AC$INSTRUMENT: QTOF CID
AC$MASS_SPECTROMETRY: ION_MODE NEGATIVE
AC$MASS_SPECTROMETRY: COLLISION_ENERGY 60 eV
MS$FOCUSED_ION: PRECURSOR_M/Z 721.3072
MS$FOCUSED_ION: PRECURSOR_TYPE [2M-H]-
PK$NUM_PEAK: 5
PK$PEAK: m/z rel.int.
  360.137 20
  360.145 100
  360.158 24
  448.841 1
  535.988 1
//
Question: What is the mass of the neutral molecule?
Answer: 361.1557
Question: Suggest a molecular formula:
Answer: C19H24ClN3O2
Question: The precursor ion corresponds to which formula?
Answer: C38H47Cl2N6O4-
Question: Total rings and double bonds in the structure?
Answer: 9
